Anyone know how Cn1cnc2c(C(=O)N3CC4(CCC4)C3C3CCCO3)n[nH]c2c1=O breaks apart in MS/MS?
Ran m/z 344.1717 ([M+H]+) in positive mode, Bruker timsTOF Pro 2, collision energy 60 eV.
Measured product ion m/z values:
mass = np.array([177.0413, 81.0700, 79.0546, 109.0654, 77.0387, 91.0547, 105.0704, 122.0976])
h = np.array([100, 21, 21, 10, 8, 5, 5, 5])
ion = ["C7H5N4O2+", "C6H9+", "C6H7+", "C7H9O+", "C6H5+", "C7H7+", "C8H9+", "C8H12N+"]
